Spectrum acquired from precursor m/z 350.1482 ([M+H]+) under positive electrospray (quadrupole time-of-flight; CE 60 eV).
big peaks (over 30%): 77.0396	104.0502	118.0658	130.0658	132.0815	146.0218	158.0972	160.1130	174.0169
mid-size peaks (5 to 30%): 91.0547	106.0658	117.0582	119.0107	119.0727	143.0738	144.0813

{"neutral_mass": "349.1402", "fragments": "174.0169 C7H3F3NO+; 146.0218 C6H3F3N+; 144.0813 C10H10N+", "formula": "C18H18F3N3O", "rdbe": "10", "groups": "amide; aniline nitrogen; benzene ring; pyridine; piperidine; trifluoromethyl", "smiles": "O=C(NC1CCCN(c2ccccc2)C1)c1ccncc1C(F)(F)F"}
